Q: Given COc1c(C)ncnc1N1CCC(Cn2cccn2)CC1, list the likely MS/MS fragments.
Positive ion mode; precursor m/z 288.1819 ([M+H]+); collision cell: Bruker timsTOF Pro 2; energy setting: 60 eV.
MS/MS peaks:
96.0819 59 C6H10N+
110.0482 100
125.0593 58 C5H7N3O+
138.0683 46 C6H8N3O+
150.0673 42 C7H8N3O+
152.0832 41 C7H10N3O+
164.0834 33 C8H10N3O+
176.0834 53 C9H10N3O+
